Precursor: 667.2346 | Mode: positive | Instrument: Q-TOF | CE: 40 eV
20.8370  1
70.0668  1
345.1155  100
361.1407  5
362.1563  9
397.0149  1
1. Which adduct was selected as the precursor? [2M+Na]+
2. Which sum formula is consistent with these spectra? C15H16F2N4O2
3. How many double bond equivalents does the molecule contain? 9
4. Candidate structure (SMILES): Cc1n[nH]c(C2CCC(CNC(=O)c3cccc(F)c3F)O2)n1
